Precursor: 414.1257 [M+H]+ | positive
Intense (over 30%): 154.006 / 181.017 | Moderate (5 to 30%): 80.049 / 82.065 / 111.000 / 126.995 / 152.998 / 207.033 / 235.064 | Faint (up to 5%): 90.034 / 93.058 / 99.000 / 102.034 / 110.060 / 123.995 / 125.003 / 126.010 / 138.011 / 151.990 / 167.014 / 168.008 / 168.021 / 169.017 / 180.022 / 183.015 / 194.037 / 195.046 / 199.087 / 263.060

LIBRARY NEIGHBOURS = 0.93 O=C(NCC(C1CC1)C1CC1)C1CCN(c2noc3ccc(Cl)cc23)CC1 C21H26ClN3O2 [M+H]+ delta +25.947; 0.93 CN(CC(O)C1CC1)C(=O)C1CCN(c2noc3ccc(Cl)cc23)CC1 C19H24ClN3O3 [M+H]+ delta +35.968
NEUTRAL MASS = 413.1176
FORMULA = C18H24ClN3O4S
PRECURSOR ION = C18H25ClN3O4S+
FRAGMENTS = 181.017 C8H6ClN2O+, 154.006 C7H5ClNO+, 82.065 C5H8N+
GROUPS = amide, sulfone, benzene ring, piperidine, aryl chloride
SMILES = N(CC(C)(C)S(C)(=O)=O)C(=O)C1CCN(c2noc3ccc(Cl)cc23)CC1
NAME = 1-(5-chloro-1,2-benzoxazol-3-yl)-N-(2-methanesulfonyl-2-methylpropyl)piperidine-4-carboxamide
INSTRUMENT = Bruker timsTOF Pro 2
COLLISION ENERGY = 60 eV
CCS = 188.9
